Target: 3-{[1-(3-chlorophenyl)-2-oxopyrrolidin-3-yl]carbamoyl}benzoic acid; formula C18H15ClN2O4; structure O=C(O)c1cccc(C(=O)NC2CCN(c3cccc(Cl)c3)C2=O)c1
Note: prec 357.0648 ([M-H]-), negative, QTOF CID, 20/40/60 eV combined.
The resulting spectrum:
peaks = [
    (120.045, 3),
    (126.011, 9),
    (146.061, 39),
    (174.057, 4),
    (294.048, 4),
    (313.074, 100),
    (357.063, 70)
]
